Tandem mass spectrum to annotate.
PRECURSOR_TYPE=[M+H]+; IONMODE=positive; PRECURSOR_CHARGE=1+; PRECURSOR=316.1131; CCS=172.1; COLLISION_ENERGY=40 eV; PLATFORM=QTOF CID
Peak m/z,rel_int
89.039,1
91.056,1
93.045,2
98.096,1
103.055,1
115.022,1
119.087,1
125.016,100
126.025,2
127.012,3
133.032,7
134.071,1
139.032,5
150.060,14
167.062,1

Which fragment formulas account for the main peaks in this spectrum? 150.060 C5H12NO2S+; 133.032 C5H9O2S+; 125.016 C7H6Cl+. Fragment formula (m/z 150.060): C5H12NO2S+. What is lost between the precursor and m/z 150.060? C10H11Cl. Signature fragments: 125.016 = chlorobenzyl. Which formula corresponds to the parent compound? C15H22ClNO2S. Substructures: secondary amine; benzene ring; aryl chloride. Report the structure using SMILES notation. O=S1(=O)CCCC(NCC(C)(C)c2cccc(Cl)c2)C1.
